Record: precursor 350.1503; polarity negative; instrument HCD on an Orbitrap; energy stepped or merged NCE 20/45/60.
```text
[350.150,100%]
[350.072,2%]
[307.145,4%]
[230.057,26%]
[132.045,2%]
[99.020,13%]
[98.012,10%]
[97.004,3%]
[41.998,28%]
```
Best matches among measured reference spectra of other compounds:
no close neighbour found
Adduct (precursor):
[M-H]-
Formula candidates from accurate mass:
C18H23F2N3S (-1.4 ppm), C20H21N3O3 (-2.0 ppm), C13H21N9OS (-4.0 ppm), C13H27ClN5O2P (-4.3 ppm); 28 CHNOPSFCl formulas within 5 ppm
Give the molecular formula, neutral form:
C20H21N3O3
Neutral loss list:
CHNO (isocyanic acid) to 307.145
List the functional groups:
amide; imide; urea; benzene ring
Which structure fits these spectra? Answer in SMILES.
CC(C)(C(=O)Nc1ccc(CC2NC(=O)NC2=O)cc1)c1ccccc1
